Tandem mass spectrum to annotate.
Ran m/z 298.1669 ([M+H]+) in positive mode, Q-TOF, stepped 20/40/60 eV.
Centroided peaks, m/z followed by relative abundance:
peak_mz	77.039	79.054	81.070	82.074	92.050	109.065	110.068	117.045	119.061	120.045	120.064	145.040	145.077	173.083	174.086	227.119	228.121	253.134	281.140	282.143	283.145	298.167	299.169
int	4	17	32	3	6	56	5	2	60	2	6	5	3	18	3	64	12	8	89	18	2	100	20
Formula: C16H19N5O
Name: N-{4-[5-(aminomethyl)-1H-1,2,4-triazol-3-yl]phenyl}bicyclo[3.1.0]hexane-6-carboxamide
Smiles: C1(C(=O)Nc2ccc(-c3n[nH]c(CN)n3)cc2)C2CCCC21
